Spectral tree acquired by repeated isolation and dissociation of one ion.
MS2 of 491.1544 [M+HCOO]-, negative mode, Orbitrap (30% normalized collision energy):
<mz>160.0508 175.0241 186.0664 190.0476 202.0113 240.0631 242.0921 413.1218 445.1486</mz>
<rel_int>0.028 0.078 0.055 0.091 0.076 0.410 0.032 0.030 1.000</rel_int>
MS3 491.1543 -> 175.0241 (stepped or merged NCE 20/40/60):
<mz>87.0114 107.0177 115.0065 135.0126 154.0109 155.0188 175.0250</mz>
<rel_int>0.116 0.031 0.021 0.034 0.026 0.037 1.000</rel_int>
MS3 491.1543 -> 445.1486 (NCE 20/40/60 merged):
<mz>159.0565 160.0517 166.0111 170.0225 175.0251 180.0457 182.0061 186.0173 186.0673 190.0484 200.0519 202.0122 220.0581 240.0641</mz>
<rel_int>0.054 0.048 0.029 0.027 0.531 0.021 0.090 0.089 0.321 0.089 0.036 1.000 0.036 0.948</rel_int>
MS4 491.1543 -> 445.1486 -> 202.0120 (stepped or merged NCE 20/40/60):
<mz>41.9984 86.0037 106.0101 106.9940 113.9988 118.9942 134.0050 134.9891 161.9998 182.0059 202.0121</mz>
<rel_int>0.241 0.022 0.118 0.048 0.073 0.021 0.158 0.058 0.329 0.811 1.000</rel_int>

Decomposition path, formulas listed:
C23H22F3N4O5- -(CH2O2)-> C22H20F3N4O3- -(C14H17N3O)-> C8H3F3NO2-
{"formula": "C22H21F3N4O3", "smiles": "n1nc(N2CCCC(C(=O)Nc3cc(C(F)(F)F)ccc3OC)C2)ccc1-c1ccco1"}
